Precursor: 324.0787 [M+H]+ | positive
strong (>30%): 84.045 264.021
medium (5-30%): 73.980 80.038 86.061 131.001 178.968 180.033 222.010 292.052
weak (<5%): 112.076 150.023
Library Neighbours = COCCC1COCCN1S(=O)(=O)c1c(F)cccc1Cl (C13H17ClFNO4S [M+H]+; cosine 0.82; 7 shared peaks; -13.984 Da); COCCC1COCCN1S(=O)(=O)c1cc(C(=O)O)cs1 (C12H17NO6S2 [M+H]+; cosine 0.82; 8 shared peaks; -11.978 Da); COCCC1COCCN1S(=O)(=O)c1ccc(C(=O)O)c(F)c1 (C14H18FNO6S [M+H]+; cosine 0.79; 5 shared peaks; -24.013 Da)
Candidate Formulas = C11H18ClN3O4S (+2.4 ppm), C15H15FNO4P (-2.6 ppm), C10H15F2N5OS2 (+8.7 ppm), C9H17ClF3N3O2S (+9.9 ppm); 76 CHNOPSFCl formulas within 10 ppm
Formula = C11H18ClN3O4S
Rdbe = 4
Groups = methoxy; sulfonamide; morpholine; pyrazole; aryl chloride
Smiles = n1(C)ncc(Cl)c1S(=O)(=O)N1CCOCC1CCOC
Name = 4-[(4-chloro-1-methyl-1H-pyrazol-5-yl)sulfonyl]-3-(2-methoxyethyl)morpholine
Instrument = Bruker timsTOF Pro 2
Collision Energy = 20/40/60 eV combined
Ccs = 158.0
